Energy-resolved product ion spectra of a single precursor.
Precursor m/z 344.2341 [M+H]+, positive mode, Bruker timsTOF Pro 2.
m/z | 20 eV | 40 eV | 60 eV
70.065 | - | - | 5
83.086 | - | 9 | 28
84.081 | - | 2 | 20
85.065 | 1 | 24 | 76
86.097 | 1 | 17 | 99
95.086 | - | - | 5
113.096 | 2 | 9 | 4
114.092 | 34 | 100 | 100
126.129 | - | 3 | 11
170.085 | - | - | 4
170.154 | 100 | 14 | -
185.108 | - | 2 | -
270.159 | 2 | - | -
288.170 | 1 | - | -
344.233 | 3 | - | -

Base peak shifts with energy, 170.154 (C10H20NO+) first, then 114.092 (C6H12NO+) at the top of the ramp.
{"fragments": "170.154 C10H20NO+; 126.129 C8H16N+; 114.092 C6H12NO+; 86.097 C5H12N+; 85.065 C5H9O+; 84.081 C5H10N+; 83.086 C6H11+", "formula": "C20H29N3O2", "smiles": "O1CCC(N(CC)Cc2nc(-c3ccc(CC)cc3)no2)CC1(C)C", "name": "N-ethyl-N-{[3-(4-ethylphenyl)-1,2,4-oxadiazol-5-yl]methyl}-2,2-dimethyloxan-4-amine"}
